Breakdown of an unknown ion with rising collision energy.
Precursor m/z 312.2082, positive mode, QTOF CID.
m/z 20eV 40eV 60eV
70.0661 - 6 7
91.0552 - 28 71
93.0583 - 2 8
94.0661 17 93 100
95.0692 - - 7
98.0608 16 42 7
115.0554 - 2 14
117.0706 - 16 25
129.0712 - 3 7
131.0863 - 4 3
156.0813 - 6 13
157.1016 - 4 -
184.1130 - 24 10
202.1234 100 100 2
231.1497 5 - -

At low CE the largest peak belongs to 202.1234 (C13H16NO+); by high CE, 94.0661 (C6H8N+) is largest.
ADDUCT: [M+H]+
FORMULA: C19H25N3O
SMILES: Cn1cccc1CNC(=O)N1CCCC1CCc1ccccc1
